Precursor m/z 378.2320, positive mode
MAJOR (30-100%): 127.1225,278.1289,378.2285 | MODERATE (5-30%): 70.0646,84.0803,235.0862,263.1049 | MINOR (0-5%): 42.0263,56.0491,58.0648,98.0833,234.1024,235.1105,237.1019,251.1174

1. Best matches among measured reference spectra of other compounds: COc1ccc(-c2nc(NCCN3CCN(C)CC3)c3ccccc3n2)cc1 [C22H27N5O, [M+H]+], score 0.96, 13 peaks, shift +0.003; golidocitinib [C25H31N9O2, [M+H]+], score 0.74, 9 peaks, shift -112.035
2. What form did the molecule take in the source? [M+H]+
3. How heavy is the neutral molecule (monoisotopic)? 377.2249
4. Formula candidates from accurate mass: C19H31N5OS (-0.6 ppm), C17H33FN3O3P (+1.0 ppm), C16H32FN5O2S (-3.6 ppm), C16H29F6N3 (-4.9 ppm); 16 CHNOPSFCl formulas within 5 ppm
5. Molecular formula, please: C19H31N5OS
6. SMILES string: Cc1nnc(N2CCC(OCC#CCN3CCN(C(C)C)CC3)CC2)s1
7. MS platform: Orbitrap ID-X
8. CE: merged NCE 20/45/60
